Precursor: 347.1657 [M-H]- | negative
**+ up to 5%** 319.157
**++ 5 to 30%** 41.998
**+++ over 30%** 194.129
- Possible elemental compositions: C16H24N6OS (-0.7 ppm), C13H22F2N6O3 (+2.4 ppm), C11H19F3N10 (-4.7 ppm); 25 CHNOPSFCl formulas within 5 ppm
- MolecularFormula: C16H24N6OS
- Give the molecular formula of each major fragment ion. 41.998 CNO-
- Output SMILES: Cc1csc(CCNC(=O)CC2(Cn3cnnn3)CCCCC2)n1
- Instrument: Orbitrap ID-X
- Energy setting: NCE 20
